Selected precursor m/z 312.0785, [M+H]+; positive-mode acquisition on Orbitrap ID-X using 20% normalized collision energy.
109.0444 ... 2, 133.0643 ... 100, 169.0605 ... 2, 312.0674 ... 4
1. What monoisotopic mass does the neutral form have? 311.0713
2. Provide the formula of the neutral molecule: C18H14ClNO2
3. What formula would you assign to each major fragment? 133.0643 C9H9O+
4. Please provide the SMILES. c1(C)cc(C(=O)Oc2ccc(Cl)c3cccnc23)ccc1C
